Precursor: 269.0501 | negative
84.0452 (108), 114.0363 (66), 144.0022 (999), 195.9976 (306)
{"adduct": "[M-H]-", "candidate_formulas": "C12H12ClFN2O2 (+0.9 ppm), C12H15ClN2OS (-7.4 ppm), C9H10N4O6 (-9.8 ppm); 33 CHNOPSFCl formulas within 10 ppm", "formula": "C12H12ClFN2O2", "fragments": "195.9976 C9H4ClFNO-; 144.0022 C6H4ClFN-; 84.0452 C4H6NO-", "smiles": "CN1CC(C(=O)Nc2ccc(Cl)c(F)c2)CC1=O", "instrument": "Bruker timsTOF Pro 2", "collision_energy": "60 eV", "ccs": "171.3"}
